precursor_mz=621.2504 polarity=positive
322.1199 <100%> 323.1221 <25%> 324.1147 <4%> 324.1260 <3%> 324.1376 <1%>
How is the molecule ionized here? [2M+Na]+. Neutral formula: C13H21N3O3S. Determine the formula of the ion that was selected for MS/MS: C26H42N6NaO6S2+. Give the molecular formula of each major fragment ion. 322.1199 C13H21N3NaO3S+. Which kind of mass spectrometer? Bruker timsTOF Pro 2. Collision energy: 60 eV. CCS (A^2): 249.1.
